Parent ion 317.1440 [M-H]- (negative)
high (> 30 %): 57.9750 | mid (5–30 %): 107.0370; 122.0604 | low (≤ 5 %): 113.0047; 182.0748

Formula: C16H22N4OS
Fragments: 122.0604 C7H8NO-
Smiles: COc1cccc(NCc2n[nH]c(=S)n2C2CCCCC2)c1
Instrument: Orbitrap ID-X
Collision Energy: NCE 60%
